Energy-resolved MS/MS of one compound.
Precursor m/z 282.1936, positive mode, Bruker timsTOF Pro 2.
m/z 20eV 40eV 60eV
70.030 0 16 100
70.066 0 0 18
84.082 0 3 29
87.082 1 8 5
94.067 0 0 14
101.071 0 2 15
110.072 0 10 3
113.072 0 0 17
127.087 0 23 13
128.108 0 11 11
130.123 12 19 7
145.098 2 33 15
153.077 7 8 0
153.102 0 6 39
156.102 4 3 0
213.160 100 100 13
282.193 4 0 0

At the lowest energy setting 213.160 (C11H21N2O2+) is the base peak; at the highest, 70.030 (C3H4NO+) is.
- Precursor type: [M+H]+
- Major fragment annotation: 213.160 C11H21N2O2+; 153.102 C8H13N2O+; 145.098 C6H13N2O2+; 130.123 C7H16NO+; 128.108 C7H14NO+; 127.087 C6H11N2O+; 113.072 C5H9N2O+; 101.071 C4H9N2O+
- Give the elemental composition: C13H23N5O2
- Structure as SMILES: CCC1(C)CN(C(=O)NC(C)Cn2cncn2)CCO1
